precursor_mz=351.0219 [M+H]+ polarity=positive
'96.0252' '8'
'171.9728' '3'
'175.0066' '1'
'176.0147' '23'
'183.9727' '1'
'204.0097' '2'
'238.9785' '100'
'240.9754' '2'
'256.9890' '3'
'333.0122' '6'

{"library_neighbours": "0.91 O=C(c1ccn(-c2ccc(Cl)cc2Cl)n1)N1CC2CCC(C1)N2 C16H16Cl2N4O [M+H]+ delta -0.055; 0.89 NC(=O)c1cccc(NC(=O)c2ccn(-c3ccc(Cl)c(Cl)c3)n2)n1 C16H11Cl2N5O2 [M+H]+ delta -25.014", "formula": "C15H9Cl2FN4O", "fragments": "333.0122 C15H8Cl2FN4+; 238.9785 C10H5Cl2N2O+; 96.0252 C5H3FN+", "groups": "amide, benzene ring, pyridine, pyrazole, aryl fluoride, aryl chloride", "smiles": "O=C(Nc1cccc(F)n1)c1ccn(-c2ccc(Cl)cc2Cl)n1", "instrument": "Bruker timsTOF Pro 2", "collision_energy": "40 eV", "ccs": "178.3"}
